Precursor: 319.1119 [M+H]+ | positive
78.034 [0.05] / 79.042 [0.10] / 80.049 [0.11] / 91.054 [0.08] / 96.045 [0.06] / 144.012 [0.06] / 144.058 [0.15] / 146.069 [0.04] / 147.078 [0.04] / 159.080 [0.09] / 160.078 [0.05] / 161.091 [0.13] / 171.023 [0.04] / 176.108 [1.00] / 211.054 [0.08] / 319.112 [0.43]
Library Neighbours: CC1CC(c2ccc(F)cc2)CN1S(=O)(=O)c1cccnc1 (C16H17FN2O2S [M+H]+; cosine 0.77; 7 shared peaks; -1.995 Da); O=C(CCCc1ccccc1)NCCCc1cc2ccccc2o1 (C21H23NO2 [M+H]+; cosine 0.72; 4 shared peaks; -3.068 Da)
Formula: C16H18N2O3S
Rdbe: 9
Smiles: COc1ccccc1C1CCN(S(=O)(=O)c2cccnc2)C1
Name: 3-{[3-(2-methoxyphenyl)pyrrolidin-1-yl]sulfonyl}pyridine
Instrument: Bruker timsTOF Pro 2
Collision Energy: stepped 20/40/60 eV
Ccs: 167.2
